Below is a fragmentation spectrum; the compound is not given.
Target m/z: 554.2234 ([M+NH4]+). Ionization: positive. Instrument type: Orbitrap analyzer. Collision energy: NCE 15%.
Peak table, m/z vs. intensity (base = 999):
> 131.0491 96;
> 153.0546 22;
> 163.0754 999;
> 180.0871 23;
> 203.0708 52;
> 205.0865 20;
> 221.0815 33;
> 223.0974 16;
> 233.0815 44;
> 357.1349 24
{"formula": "C26H32O12", "class": "Lignans, neolignans and related compounds > Lignan glycosides", "smiles": "COc1cc(C2OCC3C(c4ccc(OC5OC(CO)C(O)C(O)C5O)c(OC)c4)OCC23O)ccc1O", "name": "8-Hydroxypinoresinol 4'-glucoside"}
